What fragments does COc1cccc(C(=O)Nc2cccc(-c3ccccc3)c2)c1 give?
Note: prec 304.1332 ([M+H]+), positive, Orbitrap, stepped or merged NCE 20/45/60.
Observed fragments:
77.0382 3 C6H5+; 79.0538 3 C6H7+; 92.0253 5 C6H4O+; 94.0409 4 C6H6O+; 95.0487 12 C6H7O+;
107.0488 5 C7H7O+; 109.0645 7 C7H9O+; 125.0593 33; 135.0437 100 C8H7O2+; 152.0617 2 C12H8+;
153.0695 5 C12H9+; 168.0806 4 C12H10N+; 196.0755 5 C13H10NO+; 304.1334 96 C20H18NO2+
